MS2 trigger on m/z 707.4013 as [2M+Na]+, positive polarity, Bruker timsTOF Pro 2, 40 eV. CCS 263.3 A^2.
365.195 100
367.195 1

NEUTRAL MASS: 342.2056
FORMULA: C19H26N4O2
